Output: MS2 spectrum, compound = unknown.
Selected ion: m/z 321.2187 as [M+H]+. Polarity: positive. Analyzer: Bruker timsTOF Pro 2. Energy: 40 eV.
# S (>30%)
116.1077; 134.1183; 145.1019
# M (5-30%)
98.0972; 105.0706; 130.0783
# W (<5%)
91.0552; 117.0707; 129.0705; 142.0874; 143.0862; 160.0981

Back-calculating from [M+H]+, 321.2187 - 1.0073 yields a neutral mass of 320.2114 Da.
10 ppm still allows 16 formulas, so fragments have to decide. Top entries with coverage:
C16H25FN6 -3.3 ppm, 60%
C18H28N2O3 +4.5 ppm, 98%
C23H28O -8.1 ppm, 53%
m/z 116.1077 fits C18H28N2O3 (as C6H14NO+) and rules out C16H25FN6.
Since C18H28N2O3 explains more fragment intensity than any rival, it was chosen (+4.5 ppm, RDBE 6).
My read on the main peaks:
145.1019 C11H13+, loss of C7H16N2O3
134.1183 C6H16NO2+, loss of C12H13NO
116.1077 C6H14NO+, loss of C12H15NO2
105.0706 C8H9+, loss of C10H20N2O3
98.0972 C6H12N+, loss of C12H17NO3
Which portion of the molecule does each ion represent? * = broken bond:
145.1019 *C1CCCc2ccc(C)cc21
134.1183 *N(CC(C)O)C(C)CO
105.0706 *Cc1ccc(C)cc1*
Assigned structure Cc1ccc2c(c1)C(NC(=O)N(CC(C)O)C(C)CO)CCC2; molecular formula C18H28N2O3.
